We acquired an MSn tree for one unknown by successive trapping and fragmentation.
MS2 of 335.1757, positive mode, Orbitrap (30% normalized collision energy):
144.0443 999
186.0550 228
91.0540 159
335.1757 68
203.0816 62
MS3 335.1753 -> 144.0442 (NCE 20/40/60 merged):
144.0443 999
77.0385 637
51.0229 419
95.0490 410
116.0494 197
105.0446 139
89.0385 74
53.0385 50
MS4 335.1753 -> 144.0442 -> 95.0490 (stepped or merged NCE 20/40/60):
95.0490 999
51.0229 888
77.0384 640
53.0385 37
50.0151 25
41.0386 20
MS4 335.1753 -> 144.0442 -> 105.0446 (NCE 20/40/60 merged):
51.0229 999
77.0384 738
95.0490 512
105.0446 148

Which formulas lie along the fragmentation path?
C21H23N2O2+ -(C12H17NO)-> C9H6NO+
Adduct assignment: [M+H]+. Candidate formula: C21H22N2O2. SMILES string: c1cccc(CCC(C)NC(=O)c2c(-c3ccccc3)noc2C)c1.
